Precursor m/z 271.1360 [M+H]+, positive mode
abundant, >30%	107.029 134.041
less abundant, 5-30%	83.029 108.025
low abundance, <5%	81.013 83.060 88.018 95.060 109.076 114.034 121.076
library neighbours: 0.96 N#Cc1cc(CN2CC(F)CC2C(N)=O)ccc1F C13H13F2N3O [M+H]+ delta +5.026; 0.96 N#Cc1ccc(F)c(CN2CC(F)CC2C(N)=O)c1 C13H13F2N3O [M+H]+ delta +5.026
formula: C15H15FN4
fragments: 134.041 C8H5FN+; 107.029 C7H4F+
rdbe: 10
smiles: Cc1cnn(C2CN(Cc3ccc(C#N)cc3F)C2)c1
name: 3-fluoro-4-{[3-(4-methyl-1H-pyrazol-1-yl)azetidin-1-yl]methyl}benzonitrile
instrument: Bruker timsTOF Pro 2
collision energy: 60 eV
ccs: 166.7
